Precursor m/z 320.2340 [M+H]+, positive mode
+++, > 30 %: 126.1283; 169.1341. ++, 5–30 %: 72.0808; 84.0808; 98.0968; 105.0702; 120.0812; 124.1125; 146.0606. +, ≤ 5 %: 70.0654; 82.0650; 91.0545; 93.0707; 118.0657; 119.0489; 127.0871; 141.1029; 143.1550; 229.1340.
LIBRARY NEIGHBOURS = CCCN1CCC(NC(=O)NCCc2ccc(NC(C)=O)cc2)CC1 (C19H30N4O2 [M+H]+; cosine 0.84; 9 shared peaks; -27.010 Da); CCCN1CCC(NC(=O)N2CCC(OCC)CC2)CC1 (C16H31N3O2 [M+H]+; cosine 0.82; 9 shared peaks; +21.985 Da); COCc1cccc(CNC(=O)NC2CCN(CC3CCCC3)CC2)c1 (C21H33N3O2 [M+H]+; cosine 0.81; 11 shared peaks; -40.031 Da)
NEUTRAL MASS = 319.2260
FORMULA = C18H29N3O2
FRAGMENTS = 169.1341 C9H17N2O+; 146.0606 C9H8NO+; 126.1283 C8H16N+; 124.1125 C8H14N+; 120.0812 C8H10N+; 105.0702 C8H9+; 84.0808 C5H10N+; 72.0808 C4H10N+
SMILES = CCCN1CCC(NC(=O)NCc2ccccc2COC)CC1
INSTRUMENT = Bruker timsTOF Pro 2
COLLISION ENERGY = 40 eV
CCS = 176.3
